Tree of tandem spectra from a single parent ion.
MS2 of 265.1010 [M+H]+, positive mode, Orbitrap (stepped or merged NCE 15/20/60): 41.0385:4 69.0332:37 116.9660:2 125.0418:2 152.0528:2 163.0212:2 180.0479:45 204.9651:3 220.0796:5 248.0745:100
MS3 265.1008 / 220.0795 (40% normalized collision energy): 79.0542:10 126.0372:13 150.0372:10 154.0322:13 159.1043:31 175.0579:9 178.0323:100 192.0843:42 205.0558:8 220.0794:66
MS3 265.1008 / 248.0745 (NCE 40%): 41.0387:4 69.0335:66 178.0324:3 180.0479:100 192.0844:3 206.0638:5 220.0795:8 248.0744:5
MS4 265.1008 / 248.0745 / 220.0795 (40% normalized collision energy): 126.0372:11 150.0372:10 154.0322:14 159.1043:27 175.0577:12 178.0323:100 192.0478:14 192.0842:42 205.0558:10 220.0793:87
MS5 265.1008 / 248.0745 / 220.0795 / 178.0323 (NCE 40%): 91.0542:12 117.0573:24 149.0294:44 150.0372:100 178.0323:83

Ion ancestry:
C13H17N2O2S+, minus CH3NO gives C12H14NOS+
C13H17N2O2S+, minus H3N gives C13H14NO2S+, minus CO gives C12H14NOS+, minus C3H6 gives C9H8NOS+
Q: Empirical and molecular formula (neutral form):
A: C13H16N2O2S
Q: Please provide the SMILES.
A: NC(=O)c1c(NC(=O)C2CC2)sc2c1CCCC2
